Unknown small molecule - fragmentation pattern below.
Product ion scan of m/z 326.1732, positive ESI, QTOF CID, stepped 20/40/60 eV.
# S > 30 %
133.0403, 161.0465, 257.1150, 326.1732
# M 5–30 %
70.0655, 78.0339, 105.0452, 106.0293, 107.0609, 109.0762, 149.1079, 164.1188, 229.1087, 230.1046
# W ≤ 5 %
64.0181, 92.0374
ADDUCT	[M+H]+
FORMULA	C16H19N7O
SMILES	Cc1n[nH]c(C)c1C1CCCN1C(=O)c1cnc2c(c1)nnn2C
